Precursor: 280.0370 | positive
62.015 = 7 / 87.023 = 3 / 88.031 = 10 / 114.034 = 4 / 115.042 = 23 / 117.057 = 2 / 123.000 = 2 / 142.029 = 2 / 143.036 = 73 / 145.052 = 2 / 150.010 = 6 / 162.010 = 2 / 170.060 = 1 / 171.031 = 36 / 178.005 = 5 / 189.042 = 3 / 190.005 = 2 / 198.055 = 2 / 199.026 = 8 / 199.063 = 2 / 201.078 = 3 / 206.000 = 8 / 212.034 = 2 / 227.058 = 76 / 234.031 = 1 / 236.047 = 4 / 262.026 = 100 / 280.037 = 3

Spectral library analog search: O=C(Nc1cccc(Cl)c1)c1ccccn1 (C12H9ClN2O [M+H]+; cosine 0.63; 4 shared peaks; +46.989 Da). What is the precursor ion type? [M+H]+. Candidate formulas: C13H10ClNO4 (-0.4 ppm), C6H9F4N3O3S (-1.3 ppm), C5H12Cl2FN5O3 (-1.4 ppm), C11H6FN3O5 (+2.1 ppm), C9H8F3N3O2S (+2.8 ppm); 23 CHNOPSFCl formulas within 5 ppm. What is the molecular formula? C13H10ClNO4. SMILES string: Clc1cc(-c2c[nH]cc2C(=O)O)cc2c1OCCO2. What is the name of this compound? 4-(8-chloro-2,3-dihydro-1,4-benzodioxin-6-yl)-1H-pyrrole-3-carboxylic acid. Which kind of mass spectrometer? Orbitrap ID-X, MSn scans merged into one pseudo-MS2. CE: merged NCE 15/20/40/60.
